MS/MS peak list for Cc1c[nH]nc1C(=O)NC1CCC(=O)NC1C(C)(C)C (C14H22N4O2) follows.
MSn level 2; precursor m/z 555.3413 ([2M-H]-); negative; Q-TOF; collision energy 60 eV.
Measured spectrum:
mz,intensity,formula
277.168,100,C14H21N4O2-
124.051,9,C5H6N3O-
81.046,6,C4H5N2-
